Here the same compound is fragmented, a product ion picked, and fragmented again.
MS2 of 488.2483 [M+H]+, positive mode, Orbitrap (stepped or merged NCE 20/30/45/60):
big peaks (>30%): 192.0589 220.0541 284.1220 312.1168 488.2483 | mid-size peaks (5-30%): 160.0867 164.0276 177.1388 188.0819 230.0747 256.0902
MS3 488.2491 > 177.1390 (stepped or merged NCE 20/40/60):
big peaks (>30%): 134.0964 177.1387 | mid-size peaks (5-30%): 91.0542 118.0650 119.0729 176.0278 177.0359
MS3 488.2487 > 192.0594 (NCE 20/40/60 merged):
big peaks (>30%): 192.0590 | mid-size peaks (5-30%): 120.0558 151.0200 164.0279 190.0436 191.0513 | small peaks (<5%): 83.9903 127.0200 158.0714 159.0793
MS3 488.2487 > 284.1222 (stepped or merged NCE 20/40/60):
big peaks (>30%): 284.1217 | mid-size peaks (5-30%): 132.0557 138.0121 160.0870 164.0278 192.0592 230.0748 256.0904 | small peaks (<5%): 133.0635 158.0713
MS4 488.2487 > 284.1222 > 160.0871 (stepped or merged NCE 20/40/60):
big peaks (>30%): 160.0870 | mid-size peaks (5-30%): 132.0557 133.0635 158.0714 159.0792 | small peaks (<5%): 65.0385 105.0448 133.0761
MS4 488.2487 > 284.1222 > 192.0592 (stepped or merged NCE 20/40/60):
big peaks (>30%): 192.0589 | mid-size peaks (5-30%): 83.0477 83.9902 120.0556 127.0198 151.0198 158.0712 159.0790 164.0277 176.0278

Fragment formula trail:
C28H34N5OS+ -(C17H17N3OS)-> C11H17N2+
C28H34N5OS+ -(C19H24N2O)-> C9H10N3S+
C28H34N5OS+ -(C12H16N2O)-> C16H18N3S+ -(C7H8S)-> C9H10N3+
C28H34N5OS+ -(C12H16N2O)-> C16H18N3S+ -(C7H8)-> C9H10N3S+
Question: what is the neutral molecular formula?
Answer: C28H33N5OS
Question: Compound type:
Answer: Organoheterocyclic compounds > Diazinanes > Piperazines
Question: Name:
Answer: 2-{3-[4-(3-METHYLPHENYL)PIPERAZINE-1-CARBONYL]PIPERIDIN-1-YL}-3-[(4-METHYLPHENYL)SULFANYL]PYRAZINE
Question: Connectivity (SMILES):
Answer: Cc1ccc(Sc2nccnc2N2CCCC(C(=O)N3CCN(c4cccc(C)c4)CC3)C2)cc1
